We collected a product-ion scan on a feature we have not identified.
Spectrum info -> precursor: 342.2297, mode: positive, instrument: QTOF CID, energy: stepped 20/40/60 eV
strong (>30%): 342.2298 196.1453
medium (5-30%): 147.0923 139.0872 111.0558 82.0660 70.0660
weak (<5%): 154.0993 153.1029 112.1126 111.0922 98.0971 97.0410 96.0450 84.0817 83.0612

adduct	[M+H]+
formula	C19H27N5O
groups	tertiary amine; urea; benzene ring; piperidine; imidazole
smiles	CC(C)N1C(=O)NC2CN(CCc3nc4ccccc4n3C)CCC21
